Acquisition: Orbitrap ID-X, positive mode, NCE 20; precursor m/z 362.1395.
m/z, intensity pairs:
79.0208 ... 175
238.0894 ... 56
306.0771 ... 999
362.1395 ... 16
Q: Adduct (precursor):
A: [M+Na]+
Q: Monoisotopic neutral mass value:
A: 339.1504
Q: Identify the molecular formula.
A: C17H25NO4S
Q: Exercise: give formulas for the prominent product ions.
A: 306.0771 C13H17NNaO4S+; 238.0894 C12H16NO2S+
Q: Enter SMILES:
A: C(=C)C(C)C(NS(=O)(=O)c1ccc(C)cc1)C(=O)OC(C)(C)C
